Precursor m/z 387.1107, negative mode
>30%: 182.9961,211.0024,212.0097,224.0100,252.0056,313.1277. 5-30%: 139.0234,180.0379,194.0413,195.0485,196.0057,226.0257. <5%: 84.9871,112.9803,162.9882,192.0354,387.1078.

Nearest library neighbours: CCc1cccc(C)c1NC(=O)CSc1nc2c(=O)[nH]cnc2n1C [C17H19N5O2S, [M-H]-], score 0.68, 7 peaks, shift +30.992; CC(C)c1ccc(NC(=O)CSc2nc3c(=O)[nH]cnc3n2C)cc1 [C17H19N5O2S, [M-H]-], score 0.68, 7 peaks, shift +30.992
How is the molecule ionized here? [M-H]-
Mass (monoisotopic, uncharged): 388.1169
Which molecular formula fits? C19H18F2N4OS
Any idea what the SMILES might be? O=C(CSc1n[nH]c(-c2cc(F)cc(F)c2)n1)NCCCc1ccccc1
Which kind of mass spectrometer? Bruker timsTOF Pro 2
CE: 40 eV
Collision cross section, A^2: 189.0
